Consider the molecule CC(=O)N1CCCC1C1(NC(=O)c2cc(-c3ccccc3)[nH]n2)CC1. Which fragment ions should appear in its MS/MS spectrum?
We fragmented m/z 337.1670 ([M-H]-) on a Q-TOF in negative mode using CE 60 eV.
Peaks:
(143.062, 100) C9H7N2-,(168.057, 16) C10H6N3-,(65.014, 15) C3HN2-,(102.034, 10),(115.056, 5)
(210.064, 4),(122.061, 3) C7H8NO-,(151.090, 2) C8H11N2O-
